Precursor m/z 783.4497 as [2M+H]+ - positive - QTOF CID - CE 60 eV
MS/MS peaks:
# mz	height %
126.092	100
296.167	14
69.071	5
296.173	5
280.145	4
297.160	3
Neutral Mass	391.2220
Formula	C19H29N5O4
Fragments	296.173 C13H22N5O3+, 126.092 C7H12NO+, 69.071 C5H9+
Smiles	CC(C)(NC(=O)C1CCC(NC(=O)C2CCCC2)CC1)c1noc(C(N)=O)n1
